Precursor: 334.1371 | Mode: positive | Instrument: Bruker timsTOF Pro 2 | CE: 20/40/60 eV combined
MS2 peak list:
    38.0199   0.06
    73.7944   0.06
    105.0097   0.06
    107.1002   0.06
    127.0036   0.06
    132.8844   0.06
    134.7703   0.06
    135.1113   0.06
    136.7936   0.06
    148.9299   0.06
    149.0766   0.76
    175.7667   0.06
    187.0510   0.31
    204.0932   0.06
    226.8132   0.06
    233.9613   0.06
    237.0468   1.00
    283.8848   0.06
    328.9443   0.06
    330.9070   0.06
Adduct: [M+H-H2O]+
Neutral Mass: 351.1394
Fragments: 237.0468 C11H7F2N2O2+; 204.0932 C11H11FN3+; 187.0510 C10H7N2O2+
Formula: C17H19F2N3O3
Smiles: CN(CC(O)C1CC1)C(=O)c1c[nH]nc1-c1cccc(OC(F)F)c1
Name: N-(2-cyclopropyl-2-hydroxyethyl)-3-[3-(difluoromethoxy)phenyl]-N-methyl-1H-pyrazole-4-carboxamide
